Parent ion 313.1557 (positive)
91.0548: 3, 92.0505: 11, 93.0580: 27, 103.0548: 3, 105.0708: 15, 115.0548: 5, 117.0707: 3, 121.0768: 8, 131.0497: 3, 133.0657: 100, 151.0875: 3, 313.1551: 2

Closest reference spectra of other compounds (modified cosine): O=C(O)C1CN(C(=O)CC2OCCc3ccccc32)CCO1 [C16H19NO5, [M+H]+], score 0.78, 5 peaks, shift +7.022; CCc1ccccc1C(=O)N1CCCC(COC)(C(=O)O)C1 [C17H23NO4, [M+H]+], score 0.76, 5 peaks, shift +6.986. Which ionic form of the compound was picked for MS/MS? [M+H]+. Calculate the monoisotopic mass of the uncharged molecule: 312.1474. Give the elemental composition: C18H20N2O3. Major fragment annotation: 133.0657 C9H9O+; 105.0708 C8H9+; 93.0580 C6H7N+. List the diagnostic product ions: 91.0548 = benzyl/tropylium. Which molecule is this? N-(2-hydroxyethyl)-N-[(pyridin-3-yl)methyl]-3,4-dihydro-1H-2-benzopyran-1-carboxamide. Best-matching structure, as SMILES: c1ncccc1CN(CCO)C(=O)C1OCCc2ccccc21. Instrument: Bruker timsTOF Pro 2. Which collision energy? 40 eV. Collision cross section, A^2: 174.4.
